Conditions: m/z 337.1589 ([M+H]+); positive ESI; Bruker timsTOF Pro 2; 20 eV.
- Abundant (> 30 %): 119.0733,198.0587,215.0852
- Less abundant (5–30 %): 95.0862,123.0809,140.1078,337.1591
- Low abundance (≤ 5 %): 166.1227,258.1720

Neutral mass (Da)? 336.1508
Anyone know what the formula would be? C17H24N2O3S
MS2 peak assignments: 198.0587 C9H12NO2S+; 140.1078 C8H14NO+; 123.0809 C8H11O+; 119.0733 C8H9N+; 95.0862 C7H11+
Neutral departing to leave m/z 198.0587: C8H13NO
Can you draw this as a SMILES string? CC(NC(=O)C1CC2CCC1C2)c1ccccc1NS(C)(=O)=O
